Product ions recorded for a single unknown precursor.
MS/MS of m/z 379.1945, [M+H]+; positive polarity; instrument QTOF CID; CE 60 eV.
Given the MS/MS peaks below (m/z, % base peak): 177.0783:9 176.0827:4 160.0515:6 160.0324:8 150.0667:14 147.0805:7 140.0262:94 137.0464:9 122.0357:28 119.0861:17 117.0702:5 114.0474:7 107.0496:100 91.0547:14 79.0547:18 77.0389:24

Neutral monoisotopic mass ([M+H]+): 379.1945 - 1.0073 = 378.1872 Da
Of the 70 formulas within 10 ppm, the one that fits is C19H24F2N4O2 (+1.3 ppm, RDBE 9).
Assign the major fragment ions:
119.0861 C9H11+, loss of C10H14F2N4O2
107.0496 C7H7O+, loss of C12H18F2N4O
91.0547 C7H7+, loss of C12H18F2N4O2; benzyl/tropylium
79.0547 C6H7+, loss of C13H18F2N4O2
77.0389 C6H5+, loss of C13H20F2N4O2; phenyl
Parts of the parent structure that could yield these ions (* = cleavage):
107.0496 *Cc1ccccc1O*
91.0547 *Cc1ccccc1*
79.0547 *c1ccccc1*
77.0389 *c1ccccc1*
We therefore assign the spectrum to CC(C)Cn1ncc(NC(=O)N2Cc3ccccc3OC(C)C2)c1C(F)F, a compound of formula C19H24F2N4O2.
